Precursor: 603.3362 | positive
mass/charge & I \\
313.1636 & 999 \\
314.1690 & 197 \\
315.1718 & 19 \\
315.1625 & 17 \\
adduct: [2M+Na]+
formula: C15H22N4O2
instrument: Bruker timsTOF Pro 2
collision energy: 20/40/60 eV combined
ccs: 234.7
